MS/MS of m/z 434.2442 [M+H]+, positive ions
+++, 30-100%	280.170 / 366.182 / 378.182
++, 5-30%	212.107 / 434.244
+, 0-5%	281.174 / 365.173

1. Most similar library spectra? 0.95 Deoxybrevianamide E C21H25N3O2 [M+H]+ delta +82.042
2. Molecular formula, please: C26H31N3O3
3. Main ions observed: 378.182 C22H24N3O3+; 366.182 C21H24N3O3+; 280.170 C19H22NO+; 212.107 C14H14NO+
4. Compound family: 1-benzopyrans
5. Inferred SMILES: C=CC(C)(C)c1[nH]c2cc3c(cc2c1CC1NC(=O)C2CCCN2C1=O)C=CC(C)(C)O3
6. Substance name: Asperversiamide F
7. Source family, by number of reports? Trichocomaceae
8. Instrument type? Orbitrap ID-X
9. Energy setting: 20% (normalized)
